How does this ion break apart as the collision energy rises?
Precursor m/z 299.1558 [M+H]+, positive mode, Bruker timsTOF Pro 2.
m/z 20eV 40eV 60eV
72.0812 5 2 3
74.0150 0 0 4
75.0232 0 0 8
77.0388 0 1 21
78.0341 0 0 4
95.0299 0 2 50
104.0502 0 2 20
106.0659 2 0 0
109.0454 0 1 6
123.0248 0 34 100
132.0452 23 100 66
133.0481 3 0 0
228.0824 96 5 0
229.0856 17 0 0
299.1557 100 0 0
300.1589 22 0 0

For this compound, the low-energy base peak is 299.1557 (C18H20FN2O+) and the high-energy base peak is 123.0248 (C7H4FO+).
Q: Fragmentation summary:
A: 228.0824 C14H11FNO+; 132.0452 C8H6NO+; 123.0248 C7H4FO+; 95.0299 C6H4F+; 77.0388 C6H5+
Q: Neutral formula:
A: C18H19FN2O
Q: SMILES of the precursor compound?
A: O=C(Nc1ccccc1CN1CCCC1)c1ccccc1F
